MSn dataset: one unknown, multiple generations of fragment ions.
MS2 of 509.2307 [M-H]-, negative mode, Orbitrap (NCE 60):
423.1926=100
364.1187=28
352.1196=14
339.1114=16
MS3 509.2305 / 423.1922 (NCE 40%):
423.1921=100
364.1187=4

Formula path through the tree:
C29H29N6O3-, minus C4H6O2 gives C25H23N6O-
{"formula": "C29H30N6O3", "smiles": "CN1CCN(c2ccc3nc(-c4ccc5nc(-c6cccc(OCCCC(=O)O)c6)[nH]c5c4)[nH]c3c2)CC1"}
